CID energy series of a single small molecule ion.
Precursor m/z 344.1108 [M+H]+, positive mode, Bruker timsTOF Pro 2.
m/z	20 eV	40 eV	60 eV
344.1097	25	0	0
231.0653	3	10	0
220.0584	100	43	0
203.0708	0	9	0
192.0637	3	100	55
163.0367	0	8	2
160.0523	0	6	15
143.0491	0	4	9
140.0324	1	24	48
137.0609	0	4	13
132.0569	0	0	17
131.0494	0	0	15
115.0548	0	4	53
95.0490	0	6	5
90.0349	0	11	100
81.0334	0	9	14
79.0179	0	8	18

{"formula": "C16H16F3NO4", "smiles": "COc1ccccc1OCc1ccc(C(=O)N(C)CC(F)(F)F)o1"}
